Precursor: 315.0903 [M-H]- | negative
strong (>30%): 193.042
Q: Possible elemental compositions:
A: C15H13FN4O3 (+1.3 ppm), C11H18F2O8 (+1.9 ppm), C11H17F4N2O2P (+3.8 ppm), C10H22ClN2O5P (+6.6 ppm), C16H22Cl2O2 (-6.7 ppm); 60 CHNOPSFCl formulas within 10 ppm
Q: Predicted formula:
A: C15H13FN4O3
Q: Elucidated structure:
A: c1(F)ccc(NC(=O)Cn2c(=O)c(C#N)cn(CC)c2=O)cc1
Q: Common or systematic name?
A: 2-(5-cyano-3-ethyl-2,6-dioxo-1,2,3,6-tetrahydropyrimidin-1-yl)-N-(4-fluorophenyl)acetamide
Q: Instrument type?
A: Bruker timsTOF Pro 2
Q: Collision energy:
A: 20 eV
Q: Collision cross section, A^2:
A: 178.1
